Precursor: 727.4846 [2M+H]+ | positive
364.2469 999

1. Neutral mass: 363.2383
2. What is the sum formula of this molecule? C17H29N7O2
3. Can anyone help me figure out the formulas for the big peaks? 364.2469 C17H30N7O2+
4. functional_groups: urea, piperidine, piperazine
5. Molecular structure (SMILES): CCc1nncn1CCNC(=O)N1CCN(C(=O)N2CCCCC2)CC1
6. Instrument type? Bruker timsTOF Pro 2
7. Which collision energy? 20 eV
8. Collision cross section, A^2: 262.7
